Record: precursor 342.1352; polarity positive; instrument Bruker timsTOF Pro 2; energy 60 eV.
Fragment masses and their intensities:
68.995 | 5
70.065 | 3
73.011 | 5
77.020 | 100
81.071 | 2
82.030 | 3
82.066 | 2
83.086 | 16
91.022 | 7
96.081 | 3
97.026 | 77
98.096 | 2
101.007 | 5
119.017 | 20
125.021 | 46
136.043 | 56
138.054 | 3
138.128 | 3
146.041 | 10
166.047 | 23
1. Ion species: [M+H]+
2. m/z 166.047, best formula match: C6H7F3NO+
3. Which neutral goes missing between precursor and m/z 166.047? C8H16O2S
4. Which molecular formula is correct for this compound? C14H22F3NO3S
5. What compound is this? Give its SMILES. O=C(CCC(F)(F)F)N(C1CCCCC1)C1CCS(=O)(=O)C1
